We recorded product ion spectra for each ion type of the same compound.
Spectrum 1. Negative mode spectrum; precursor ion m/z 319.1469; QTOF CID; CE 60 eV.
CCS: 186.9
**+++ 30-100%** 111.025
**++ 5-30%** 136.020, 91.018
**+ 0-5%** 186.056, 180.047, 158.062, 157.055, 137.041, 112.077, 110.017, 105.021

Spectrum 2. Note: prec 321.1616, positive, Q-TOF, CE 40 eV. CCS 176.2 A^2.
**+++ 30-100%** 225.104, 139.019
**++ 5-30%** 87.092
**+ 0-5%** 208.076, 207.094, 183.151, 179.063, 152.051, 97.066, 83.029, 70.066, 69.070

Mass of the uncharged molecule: 320.1542 from 319.1469 as [M-H]-; 320.1543 from 321.1616 as [M+H]+.
Neutral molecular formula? C17H21FN2O3
Assign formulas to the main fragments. from the [M-H]- precursor, 136.020 C7H3FNO-, 111.025 C6H4FO-, 105.021 C6H3NO-, 91.018 C6H3O-
Top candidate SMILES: O=C(NC1CCN(C(=O)C2CCCC2)C1)c1ccc(O)cc1F
